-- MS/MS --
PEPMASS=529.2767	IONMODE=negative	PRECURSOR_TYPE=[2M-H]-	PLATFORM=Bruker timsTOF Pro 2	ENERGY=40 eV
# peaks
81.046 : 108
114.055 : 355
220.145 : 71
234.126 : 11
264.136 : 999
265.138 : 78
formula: C13H19N3O3
fragments: 264.136 C13H18N3O3-; 114.055 C5H8NO2-; 81.046 C4H5N2-
smiles: Cc1nccn1CCCC(=O)N1CCC(C(=O)O)C1
